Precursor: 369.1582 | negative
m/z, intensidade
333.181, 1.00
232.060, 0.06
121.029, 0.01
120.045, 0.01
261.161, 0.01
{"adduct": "[M+Cl]-", "candidate_formulas": "C18H26N2O4 (-1.4 ppm), C13H26F4N2O3 (+2.5 ppm), C11H26N8O2S (-3.4 ppm), C9H25F3N8S (+3.9 ppm), C15H27FN2O5 (-4.8 ppm); 14 CHNOPSFCl formulas within 5 ppm", "formula": "C18H26N2O4", "class": "Amino acids, peptides, and analogues", "smiles": "CCCN(CCC)C(=O)C(CCC(=O)O)NC(=O)c1ccccc1", "name": "proglumide", "instrument": "Orbitrap ID-X", "collision_energy": "NCE 20"}
